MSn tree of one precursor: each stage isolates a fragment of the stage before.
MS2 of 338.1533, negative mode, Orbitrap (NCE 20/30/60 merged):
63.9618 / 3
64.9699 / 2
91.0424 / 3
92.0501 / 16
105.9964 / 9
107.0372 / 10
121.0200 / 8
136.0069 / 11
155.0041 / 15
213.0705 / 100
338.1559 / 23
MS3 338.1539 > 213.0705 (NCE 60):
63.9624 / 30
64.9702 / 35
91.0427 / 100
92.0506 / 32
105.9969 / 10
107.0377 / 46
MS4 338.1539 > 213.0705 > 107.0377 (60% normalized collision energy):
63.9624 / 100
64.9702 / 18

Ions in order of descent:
C16H24N3O3S- -(C7H11NO)-> C9H13N2O2S- -(C3H8NOS)-> C6H5NO-
What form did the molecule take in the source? [M-H]-. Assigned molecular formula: C16H25N3O3S. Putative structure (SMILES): CC(C)NS(=O)(=O)c1ccc(NC(=O)NC2CCCCC2)cc1.
